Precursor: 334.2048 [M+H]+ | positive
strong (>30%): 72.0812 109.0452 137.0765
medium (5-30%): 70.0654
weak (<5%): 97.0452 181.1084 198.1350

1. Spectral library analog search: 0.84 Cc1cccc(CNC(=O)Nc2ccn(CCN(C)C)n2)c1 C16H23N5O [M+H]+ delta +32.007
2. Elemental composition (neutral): C17H24FN5O
3. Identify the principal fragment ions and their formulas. 137.0765 C9H10F+, 109.0452 C7H6F+, 72.0812 C4H10N+, 70.0654 C4H8N+
4. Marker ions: 109.0452 = fluorobenzyl
5. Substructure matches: tertiary amine; urea; benzene ring; pyrazole; aryl fluoride
6. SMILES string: c1(F)cccc(C(C)(C)NC(=O)Nc2ccn(CCN(C)C)n2)c1
7. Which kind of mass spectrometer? Bruker timsTOF Pro 2
8. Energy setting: 40 eV
9. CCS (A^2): 177.3
